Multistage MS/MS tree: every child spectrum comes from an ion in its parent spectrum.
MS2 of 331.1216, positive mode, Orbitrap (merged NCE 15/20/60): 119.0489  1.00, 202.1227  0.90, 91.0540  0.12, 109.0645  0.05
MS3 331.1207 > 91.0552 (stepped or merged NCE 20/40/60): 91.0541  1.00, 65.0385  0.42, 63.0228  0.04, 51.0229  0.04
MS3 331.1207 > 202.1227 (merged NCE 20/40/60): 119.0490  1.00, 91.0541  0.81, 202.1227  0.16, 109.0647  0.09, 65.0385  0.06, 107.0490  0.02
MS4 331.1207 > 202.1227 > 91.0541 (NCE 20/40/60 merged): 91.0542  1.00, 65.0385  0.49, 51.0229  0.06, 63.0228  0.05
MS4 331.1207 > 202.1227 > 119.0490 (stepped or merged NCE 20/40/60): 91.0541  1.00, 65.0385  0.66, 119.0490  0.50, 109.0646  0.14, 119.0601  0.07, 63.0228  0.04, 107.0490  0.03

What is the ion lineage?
C18H20ClN2O2+ -(C11H13ClN2O2)-> C7H7+
C18H20ClN2O2+ -(C5H4ClNO)-> C13H16NO+ -(C6H9NO)-> C7H7+
C18H20ClN2O2+ -(C5H4ClNO)-> C13H16NO+ -(C5H9N)-> C8H7O+
adduct	[M+H]+
formula	C18H19ClN2O2
smiles	c1nccc(OC2CCCN(C(=O)c3ccccc3C)C2)c1Cl
